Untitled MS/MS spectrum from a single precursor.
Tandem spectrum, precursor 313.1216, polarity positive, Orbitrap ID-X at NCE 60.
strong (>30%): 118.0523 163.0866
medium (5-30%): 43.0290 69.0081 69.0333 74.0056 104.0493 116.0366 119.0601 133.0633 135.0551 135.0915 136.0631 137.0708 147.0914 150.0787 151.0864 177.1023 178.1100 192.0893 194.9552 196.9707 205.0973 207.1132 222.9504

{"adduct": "[M+H]+", "formula": "C14H20N2O4S", "smiles": "COc1cc(NS(=O)(=O)C(C)C)ccc1N1CCCC1=O"}
